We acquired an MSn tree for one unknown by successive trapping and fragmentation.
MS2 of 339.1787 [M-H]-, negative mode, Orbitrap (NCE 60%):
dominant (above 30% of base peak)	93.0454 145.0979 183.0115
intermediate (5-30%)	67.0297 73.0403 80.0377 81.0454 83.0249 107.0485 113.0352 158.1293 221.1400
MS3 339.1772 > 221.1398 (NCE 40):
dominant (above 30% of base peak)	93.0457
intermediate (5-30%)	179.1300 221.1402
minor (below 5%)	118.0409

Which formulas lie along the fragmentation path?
C14H23N6O4- -(C3H6N2O3)-> C11H17N4O-
{"formula": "C14H24N6O4", "class": "Amino acids, peptides, and analogues", "name": "Glycylhistidyllysine", "smiles": "O=C(CN)NC(Cc1cnc[nH]1)C(=O)NC(CCCCN)C(=O)O"}
